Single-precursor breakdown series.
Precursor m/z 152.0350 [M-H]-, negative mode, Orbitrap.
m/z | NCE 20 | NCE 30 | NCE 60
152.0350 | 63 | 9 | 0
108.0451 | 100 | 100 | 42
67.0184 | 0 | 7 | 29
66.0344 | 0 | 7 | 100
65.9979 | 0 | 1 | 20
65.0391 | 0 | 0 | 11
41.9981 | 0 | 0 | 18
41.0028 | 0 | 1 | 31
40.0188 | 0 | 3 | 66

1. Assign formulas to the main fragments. 108.0451 C6H6NO-; 65.0391 C5H5-
2. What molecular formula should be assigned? C7H7NO3
3. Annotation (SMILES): Nc1ccc(C(=O)O)c(O)c1
4. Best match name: 4-Aminosalicylic acid
